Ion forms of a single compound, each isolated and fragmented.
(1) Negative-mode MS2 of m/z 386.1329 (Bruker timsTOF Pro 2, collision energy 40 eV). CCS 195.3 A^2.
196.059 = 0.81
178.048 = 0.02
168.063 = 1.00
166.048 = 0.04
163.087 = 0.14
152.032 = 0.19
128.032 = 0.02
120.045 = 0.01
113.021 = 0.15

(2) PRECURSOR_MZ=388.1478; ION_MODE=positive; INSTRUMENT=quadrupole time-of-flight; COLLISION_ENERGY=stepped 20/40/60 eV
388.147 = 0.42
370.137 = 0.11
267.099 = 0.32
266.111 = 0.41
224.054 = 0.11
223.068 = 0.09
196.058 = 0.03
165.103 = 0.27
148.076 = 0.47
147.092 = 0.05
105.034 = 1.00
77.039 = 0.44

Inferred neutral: 387.1402 from 386.1329 as [M-H]-; 387.1405 from 388.1478 as [M+H]+
formula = C20H19F2N3O3
fragments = from the [M-H]- precursor, 196.059 C10H8F2NO-, 168.063 C9H8F2N-, 163.087 C9H11N2O-, 152.032 C8H4F2N-, 113.021 C6H3F2-
smiles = O=C(NCCNC(=O)C1CCN(c2ccc(F)c(F)c2)C1=O)c1ccccc1
